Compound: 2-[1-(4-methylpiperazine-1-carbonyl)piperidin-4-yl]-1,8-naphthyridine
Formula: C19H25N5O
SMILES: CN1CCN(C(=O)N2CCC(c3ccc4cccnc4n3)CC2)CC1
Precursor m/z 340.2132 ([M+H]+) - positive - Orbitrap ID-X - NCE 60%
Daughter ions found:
M/Z: 98.084 99.091 127.086 168.068 169.076 170.084 181.076 182.084 183.092 195.092 197.107 240.113
I(rel): 3 3 10 10 23 19 5 15 5 12 100 56
